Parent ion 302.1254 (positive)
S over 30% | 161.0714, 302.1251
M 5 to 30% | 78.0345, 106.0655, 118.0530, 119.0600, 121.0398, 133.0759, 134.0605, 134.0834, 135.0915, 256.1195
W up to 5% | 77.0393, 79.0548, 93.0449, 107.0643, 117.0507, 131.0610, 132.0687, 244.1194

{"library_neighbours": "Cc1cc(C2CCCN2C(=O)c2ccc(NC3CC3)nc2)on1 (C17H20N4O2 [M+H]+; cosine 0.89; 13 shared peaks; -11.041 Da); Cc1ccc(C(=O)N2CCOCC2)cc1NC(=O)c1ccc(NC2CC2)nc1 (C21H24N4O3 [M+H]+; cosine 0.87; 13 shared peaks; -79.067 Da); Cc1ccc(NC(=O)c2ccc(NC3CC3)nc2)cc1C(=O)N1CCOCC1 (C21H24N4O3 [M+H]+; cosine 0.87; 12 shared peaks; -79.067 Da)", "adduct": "[M+H]+", "candidate_formulas": "C9H18F3N5OS (-1.0 ppm), C13H23Cl2F2N (+1.9 ppm), C14H15N5O3 (+2.1 ppm), C10H21ClFN3O4 (-7.8 ppm); 33 CHNOPSFCl formulas within 10 ppm", "formula": "C14H15N5O3", "fragments": "161.0714 C9H9N2O+, 133.0759 C8H9N2+, 118.0530 C7H6N2+", "smiles": "OC(=O)Cn1cc(NC(=O)c2ccc(NC3CC3)nc2)cn1", "instrument": "Bruker timsTOF Pro 2", "collision_energy": "stepped 20/40/60 eV", "ccs": "168.2"}
